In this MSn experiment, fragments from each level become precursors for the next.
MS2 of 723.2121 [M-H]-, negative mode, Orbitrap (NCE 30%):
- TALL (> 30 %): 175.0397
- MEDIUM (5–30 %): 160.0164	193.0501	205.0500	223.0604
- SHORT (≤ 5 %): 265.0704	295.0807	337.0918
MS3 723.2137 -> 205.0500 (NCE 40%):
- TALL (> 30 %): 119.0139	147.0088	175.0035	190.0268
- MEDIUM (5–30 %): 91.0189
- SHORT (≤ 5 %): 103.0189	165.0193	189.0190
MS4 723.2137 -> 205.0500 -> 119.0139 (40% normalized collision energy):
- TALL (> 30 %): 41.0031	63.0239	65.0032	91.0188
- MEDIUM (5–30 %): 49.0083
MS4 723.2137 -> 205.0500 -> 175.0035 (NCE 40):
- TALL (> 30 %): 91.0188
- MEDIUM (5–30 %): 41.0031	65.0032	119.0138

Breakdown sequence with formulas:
C33H39O18- -(C22H30O14)-> C11H9O4- -(C4H6O2)-> C7H3O2-
C33H39O18- -(C22H30O14)-> C11H9O4- -(C2H6)-> C9H3O4-
1. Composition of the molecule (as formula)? C33H40O18
2. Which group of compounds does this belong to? Hydroxycinnamic acids and derivatives
3. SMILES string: COc1cc(C=CC(=O)OC2C(OC(=O)C=Cc3cc(OC)c(O)c(OC)c3)OC(COC3OC(CO)C(O)C(O)C3O)C(O)C2O)ccc1O
4. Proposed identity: 1-Sinapoyl-2-feruloylgentiobiose
